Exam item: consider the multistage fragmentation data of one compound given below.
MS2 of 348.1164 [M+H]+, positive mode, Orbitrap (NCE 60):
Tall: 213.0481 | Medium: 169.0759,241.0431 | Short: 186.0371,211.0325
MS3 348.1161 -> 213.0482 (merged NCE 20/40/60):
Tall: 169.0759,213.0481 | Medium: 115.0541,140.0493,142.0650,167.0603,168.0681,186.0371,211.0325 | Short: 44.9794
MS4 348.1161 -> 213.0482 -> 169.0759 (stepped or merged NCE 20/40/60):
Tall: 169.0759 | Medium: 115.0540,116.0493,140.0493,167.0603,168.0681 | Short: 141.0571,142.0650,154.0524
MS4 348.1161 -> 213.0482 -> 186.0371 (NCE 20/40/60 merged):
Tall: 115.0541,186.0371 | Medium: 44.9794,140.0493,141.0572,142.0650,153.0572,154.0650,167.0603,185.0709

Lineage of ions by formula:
C20H18N3OS+ -(C8H9NO)-> C12H9N2S+ -(CS)-> C11H9N2+
C20H18N3OS+ -(C8H9NO)-> C12H9N2S+ -(CHN)-> C11H8NS+
Top-ranked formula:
C20H17N3OS
Write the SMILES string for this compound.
Cc1cccc2cc3c(N)c(C(=O)NCc4ccccc4)sc3nc12
